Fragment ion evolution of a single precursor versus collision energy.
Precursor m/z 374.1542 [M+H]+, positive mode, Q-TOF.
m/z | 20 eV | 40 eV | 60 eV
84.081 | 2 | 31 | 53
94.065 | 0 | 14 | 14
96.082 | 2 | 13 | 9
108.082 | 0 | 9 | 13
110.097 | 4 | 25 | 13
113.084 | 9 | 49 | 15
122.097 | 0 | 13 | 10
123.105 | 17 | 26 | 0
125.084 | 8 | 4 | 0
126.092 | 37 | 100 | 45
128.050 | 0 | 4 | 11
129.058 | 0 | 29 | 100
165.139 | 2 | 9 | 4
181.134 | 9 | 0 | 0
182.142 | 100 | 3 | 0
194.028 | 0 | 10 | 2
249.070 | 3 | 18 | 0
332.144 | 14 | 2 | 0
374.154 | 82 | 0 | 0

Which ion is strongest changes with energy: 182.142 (C10H18N2O+) at the low end, 129.058 (C9H7N+) at the high end.
Question: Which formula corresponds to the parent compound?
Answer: C19H23N3O3S
Question: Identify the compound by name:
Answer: N-cyclopropyl-N-{[1-(isoquinoline-5-sulfonyl)pyrrolidin-2-yl]methyl}acetamide
Question: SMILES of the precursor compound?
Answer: C1CC(CN(C(C)=O)C2CC2)N(S(=O)(=O)c2cccc3cnccc23)C1
